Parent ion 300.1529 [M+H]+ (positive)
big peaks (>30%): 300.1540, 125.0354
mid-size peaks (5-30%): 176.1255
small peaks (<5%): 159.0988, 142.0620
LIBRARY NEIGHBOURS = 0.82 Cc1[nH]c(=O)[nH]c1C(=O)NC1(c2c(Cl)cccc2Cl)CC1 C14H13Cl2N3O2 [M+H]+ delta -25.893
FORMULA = C14H19F2N3O2
FRAGMENTS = 176.1255 C9H16F2N+; 159.0988 C9H13F2+; 125.0354 C5H5N2O2+
NAME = 3-[3-(2,2-difluoroethyl)-8-azabicyclo[3.2.1]octane-8-carbonyl]-1-methyl-1H-pyrazol-5-ol
SMILES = n1c(C(=O)N2C3CCC2CC(CC(F)F)C3)cc(O)n1C
INSTRUMENT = Bruker timsTOF Pro 2
COLLISION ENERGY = 20/40/60 eV combined
CCS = 166.8
